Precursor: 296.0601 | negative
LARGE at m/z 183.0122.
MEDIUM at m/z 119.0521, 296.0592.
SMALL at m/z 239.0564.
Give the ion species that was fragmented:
[M-H]-
Candidate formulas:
C13H15NO5S (+1.0 ppm), C10H13F2NO7 (+4.6 ppm), C17H15NS2 (+9.4 ppm), C9H11N7O3S (+10.0 ppm); 48 CHNOPSFCl formulas within 10 ppm
What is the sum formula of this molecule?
C13H15NO5S
Inferred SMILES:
C=CCN(CC(=O)O)S(=O)(=O)c1ccc2c(c1)CCO2
Instrument:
Bruker timsTOF Pro 2
CE:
20/40/60 eV combined
CCS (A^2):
171.7
